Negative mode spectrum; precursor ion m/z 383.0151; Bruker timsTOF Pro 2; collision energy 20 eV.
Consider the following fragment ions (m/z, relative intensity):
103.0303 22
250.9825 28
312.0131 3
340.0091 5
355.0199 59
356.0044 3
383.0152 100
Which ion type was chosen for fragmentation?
[M-H]-
Neutral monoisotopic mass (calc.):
384.0222
State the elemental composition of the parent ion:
C17H12BrN4O2-
State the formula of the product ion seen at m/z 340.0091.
C16H11BrN3O-
Which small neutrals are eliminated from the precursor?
CHN (hydrogen cyanide) to 356.0044, CO (carbon monoxide) to 355.0199, CHNO (isocyanic acid) to 340.0091
What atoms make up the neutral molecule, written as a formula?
C17H13BrN4O2
Tentative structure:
N#Cc1ccc(C(=O)N2CCNC(=O)C2c2ccc(Br)cc2)nc1
